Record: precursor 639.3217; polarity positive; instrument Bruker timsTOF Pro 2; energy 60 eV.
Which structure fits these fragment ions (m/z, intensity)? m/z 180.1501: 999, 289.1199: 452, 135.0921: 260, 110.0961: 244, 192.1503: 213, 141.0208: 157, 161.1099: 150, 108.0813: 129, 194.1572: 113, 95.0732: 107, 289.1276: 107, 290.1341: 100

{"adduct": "[2M+H]+", "formula": "C16H22ClN5", "rdbe": "8", "smiles": "CN1CCCC(CNc2ccc(Cl)cn2)C1c1cncn1C"}
